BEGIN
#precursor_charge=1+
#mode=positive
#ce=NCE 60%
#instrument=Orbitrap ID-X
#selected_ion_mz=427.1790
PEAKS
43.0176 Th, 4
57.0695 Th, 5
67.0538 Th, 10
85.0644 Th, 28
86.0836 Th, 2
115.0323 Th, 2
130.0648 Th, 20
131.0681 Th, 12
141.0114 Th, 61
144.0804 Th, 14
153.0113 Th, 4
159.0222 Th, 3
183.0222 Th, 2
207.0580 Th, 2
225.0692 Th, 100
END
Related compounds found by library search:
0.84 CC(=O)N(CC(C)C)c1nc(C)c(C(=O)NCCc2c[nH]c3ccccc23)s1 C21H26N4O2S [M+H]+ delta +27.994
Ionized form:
[M+H]+
Candidate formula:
C22H26N4O3S
Assign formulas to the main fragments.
225.0692 C10H13N2O2S+; 141.0114 C5H5N2OS+; 85.0644 C5H9O+
What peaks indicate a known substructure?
130.0648 = indolylmethyl (quinolinium); 57.0695 = butyl cation
Elucidated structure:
C(C1CCCO1)N(C(C)=O)c1nc(C)c(C(=O)NCCc2c[nH]c3ccccc23)s1
